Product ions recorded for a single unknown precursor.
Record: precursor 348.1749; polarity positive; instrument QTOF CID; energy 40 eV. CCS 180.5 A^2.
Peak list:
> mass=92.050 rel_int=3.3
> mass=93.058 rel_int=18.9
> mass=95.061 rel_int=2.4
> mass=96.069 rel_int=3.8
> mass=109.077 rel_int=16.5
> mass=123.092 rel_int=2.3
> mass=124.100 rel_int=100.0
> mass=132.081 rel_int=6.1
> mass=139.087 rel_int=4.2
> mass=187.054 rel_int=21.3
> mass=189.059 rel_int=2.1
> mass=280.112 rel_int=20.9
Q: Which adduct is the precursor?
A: [M+H]+
Q: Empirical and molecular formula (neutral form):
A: C18H25N3O2S
Q: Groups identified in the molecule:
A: aniline nitrogen, sulfonamide, benzene ring, pyrazole
Q: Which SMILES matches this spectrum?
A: CCn1nc(C)c(S(=O)(=O)N(c2ccccc2)C2CCCC2)c1C
